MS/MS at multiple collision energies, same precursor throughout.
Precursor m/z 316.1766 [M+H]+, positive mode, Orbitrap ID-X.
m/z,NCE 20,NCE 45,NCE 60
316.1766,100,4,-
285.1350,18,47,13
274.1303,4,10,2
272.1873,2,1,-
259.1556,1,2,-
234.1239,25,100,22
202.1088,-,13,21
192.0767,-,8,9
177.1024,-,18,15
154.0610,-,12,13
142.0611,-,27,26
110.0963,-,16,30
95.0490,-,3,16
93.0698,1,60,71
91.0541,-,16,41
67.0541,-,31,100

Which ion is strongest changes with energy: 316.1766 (C16H22N5O2+) at the low end, 67.0541 (C5H7+) at the high end.
Question: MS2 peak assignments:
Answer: 285.1350 C15H17N4O2+; 274.1303 C13H16N5O2+; 234.1239 C12H16N3O2+; 154.0610 C6H8N3O2+; 142.0611 C5H8N3O2+; 110.0963 C7H12N+; 93.0698 C7H9+; 91.0541 C7H7+
Question: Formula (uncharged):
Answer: C16H21N5O2
Question: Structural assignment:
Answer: Cc1cnn(C2CC3CCC(C2)N3c2cc(=O)n(C)c(=O)[nH]2)c1
